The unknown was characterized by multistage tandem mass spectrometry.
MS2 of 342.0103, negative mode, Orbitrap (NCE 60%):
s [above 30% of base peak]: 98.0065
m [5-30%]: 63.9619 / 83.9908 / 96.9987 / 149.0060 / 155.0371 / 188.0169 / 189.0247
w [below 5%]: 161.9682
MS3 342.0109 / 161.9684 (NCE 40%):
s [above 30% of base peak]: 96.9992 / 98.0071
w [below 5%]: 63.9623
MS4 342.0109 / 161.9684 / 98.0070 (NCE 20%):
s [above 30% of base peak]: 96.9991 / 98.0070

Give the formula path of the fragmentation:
C13H12NO6S2-, minus C9H8O4 gives C4H4NO2S2-, minus O2S gives C4H4NS-
{"adduct": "[M-H]-", "formula": "C13H13NO6S2", "smiles": "COc1cc(S(=O)(=O)Nc2ccsc2)cc(C(=O)O)c1OC"}
